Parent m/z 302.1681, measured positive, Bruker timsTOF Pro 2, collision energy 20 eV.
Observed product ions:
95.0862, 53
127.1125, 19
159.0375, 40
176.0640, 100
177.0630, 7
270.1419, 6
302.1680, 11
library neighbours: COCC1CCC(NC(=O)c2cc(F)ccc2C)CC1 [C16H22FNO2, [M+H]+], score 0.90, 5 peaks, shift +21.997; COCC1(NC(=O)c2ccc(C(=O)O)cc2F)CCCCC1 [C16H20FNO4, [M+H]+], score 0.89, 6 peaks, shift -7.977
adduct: [M+H]+
neutral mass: 301.1602
candidate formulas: C9H19N9O3 (-0.9 ppm), C11H22F3N3O3 (-1.7 ppm), C14H21F2N3O2 (+2.1 ppm), C16H28ClNS (-7.6 ppm), C9H19F4N7 (-9.9 ppm); 21 CHNOPSFCl formulas within 10 ppm
formula: C14H21F2N3O2
precursor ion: C14H22F2N3O2+
fragments: 270.1419 C13H18F2N3O+; 176.0640 C6H8F2N3O+; 159.0375 C6H5F2N2O+; 127.1125 C8H15O+; 95.0862 C7H11+
rdbe: 5
smiles: COCC1(NC(=O)c2cc(C)n(C(F)F)n2)CCCCC1
